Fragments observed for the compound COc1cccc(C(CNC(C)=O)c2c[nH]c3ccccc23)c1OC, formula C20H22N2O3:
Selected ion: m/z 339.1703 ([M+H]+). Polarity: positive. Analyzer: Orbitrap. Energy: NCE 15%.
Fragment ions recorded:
180.1019 843 C10H14NO2+
201.1022 69 C12H13N2O+
222.1126 999 C12H16NO3+
280.1334 263 C18H18NO2+
